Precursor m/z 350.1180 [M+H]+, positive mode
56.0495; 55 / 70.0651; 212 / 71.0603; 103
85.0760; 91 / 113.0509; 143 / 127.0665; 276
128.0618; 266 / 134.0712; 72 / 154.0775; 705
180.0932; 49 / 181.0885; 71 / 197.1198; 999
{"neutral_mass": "349.1106", "candidate_formulas": "C16H17ClFN5O (+0.5 ppm), C12H26F2NO2PS2 (-1.0 ppm), C14H13F2N7O2 (+2.4 ppm); 44 CHNOPSFCl formulas within 5 ppm", "formula": "C16H17ClFN5O", "fragments": "197.1198 C9H14FN4+, 154.0775 C7H9FN3+, 128.0618 C5H7FN3+, 113.0509 C5H6FN2+, 70.0651 C4H8N+", "smiles": "Cc1ncnc(N2CCN(C(=O)Nc3ccccc3Cl)CC2)c1F", "name": "N-(2-Chlorophenyl)-4-(5-fluoro-6-methylpyrimidin-4-yl)piperazine-1-carboxamide", "instrument": "Orbitrap ID-X", "collision_energy": "NCE 60%"}
